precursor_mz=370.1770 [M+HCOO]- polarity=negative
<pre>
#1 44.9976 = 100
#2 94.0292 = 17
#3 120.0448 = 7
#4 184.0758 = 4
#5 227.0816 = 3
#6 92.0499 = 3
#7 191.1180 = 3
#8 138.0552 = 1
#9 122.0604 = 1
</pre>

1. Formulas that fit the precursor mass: C19H23N3O2 (-0.7 ppm), C12H23N9S (-2.8 ppm), C14H23F4N3O (+3.3 ppm), C16H24FN3O3 (-4.2 ppm); 13 CHNOPSFCl formulas within 5 ppm
2. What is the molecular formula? C19H23N3O2
3. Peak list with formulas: 227.0816 C13H11N2O2-, 94.0292 C5H4NO-
4. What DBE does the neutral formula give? 10
5. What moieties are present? amide, tertiary amine, benzene ring, pyridine, pyrrolidine
6. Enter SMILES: c1ccccc1CNC(=O)c1ccc(=O)n(CCN2CCCC2)c1
7. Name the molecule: N-BENZYL-6-OXO-1-[2-(PYRROLIDIN-1-YL)ETHYL]-1,6-DIHYDROPYRIDINE-3-CARBOXAMIDE
8. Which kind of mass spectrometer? Orbitrap ID-X
9. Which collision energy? 60% (normalized)
